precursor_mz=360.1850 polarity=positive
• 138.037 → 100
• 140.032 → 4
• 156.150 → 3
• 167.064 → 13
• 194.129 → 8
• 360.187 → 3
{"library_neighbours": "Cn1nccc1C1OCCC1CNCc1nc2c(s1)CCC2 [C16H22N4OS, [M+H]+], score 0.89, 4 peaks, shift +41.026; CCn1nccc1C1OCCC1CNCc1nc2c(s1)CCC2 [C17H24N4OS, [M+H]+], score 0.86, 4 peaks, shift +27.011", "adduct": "[M+H]+", "formula": "C18H25N5OS", "fragments": "194.129 C10H16N3O+, 167.064 C8H11N2S+, 138.037 C7H8NS+", "groups": "lactam, secondary amine, pyrazole, thiazole", "smiles": "Cc1c(C2C(CNCc3cnc(C4CC4)s3)CC(=O)N2C)cnn1C", "instrument": "Bruker timsTOF Pro 2", "collision_energy": "20 eV", "ccs": "187.3"}
